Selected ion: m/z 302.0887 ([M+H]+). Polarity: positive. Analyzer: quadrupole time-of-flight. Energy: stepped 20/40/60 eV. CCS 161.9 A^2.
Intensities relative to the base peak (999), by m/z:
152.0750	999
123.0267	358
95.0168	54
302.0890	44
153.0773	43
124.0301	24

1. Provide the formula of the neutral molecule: C13H19NO3S2
2. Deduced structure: CC(CS(C)(=O)=O)N(C)C(=O)CSc1ccccc1
3. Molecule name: N-(1-methanesulfonylpropan-2-yl)-N-methyl-2-(phenylsulfanyl)acetamide
